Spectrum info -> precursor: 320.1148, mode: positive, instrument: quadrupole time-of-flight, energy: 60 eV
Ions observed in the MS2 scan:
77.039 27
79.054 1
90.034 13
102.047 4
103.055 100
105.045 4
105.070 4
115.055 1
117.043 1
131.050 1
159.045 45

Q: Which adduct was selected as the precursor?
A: [M+H]+
Q: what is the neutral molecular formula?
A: C17H13N5O2
Q: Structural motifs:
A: amide; benzene ring; furan
Q: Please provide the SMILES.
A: Cc1cccc2cc(C(=O)Nc3cccc(-c4nnn[nH]4)c3)oc12
Q: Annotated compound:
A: 7-methyl-N-[3-(1H-1,2,3,4-tetrazol-5-yl)phenyl]-1-benzofuran-2-carboxamide
